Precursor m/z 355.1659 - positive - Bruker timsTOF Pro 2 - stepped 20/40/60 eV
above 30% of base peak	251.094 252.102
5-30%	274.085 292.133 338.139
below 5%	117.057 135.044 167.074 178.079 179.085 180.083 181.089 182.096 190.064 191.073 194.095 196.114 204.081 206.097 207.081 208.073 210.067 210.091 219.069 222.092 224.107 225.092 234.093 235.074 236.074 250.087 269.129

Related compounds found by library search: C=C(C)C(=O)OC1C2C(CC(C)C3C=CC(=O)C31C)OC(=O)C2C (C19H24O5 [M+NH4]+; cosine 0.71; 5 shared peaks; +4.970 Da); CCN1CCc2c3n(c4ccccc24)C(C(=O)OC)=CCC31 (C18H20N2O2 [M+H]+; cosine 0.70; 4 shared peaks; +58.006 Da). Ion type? [M+NH4]+. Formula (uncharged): C20H19NO4. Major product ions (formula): 292.133 C19H18NO2+, 252.102 C16H14NO2+, 251.094 C16H13NO2+. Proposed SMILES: Cc1ccc(-c2cc3c(cc2OC(C)(C)C(=O)O)OCC3)cc1C#N. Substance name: 2-{[5-(3-cyano-4-methylphenyl)-2,3-dihydro-1-benzofuran-6-yl]oxy}-2-methylpropanoic acid.
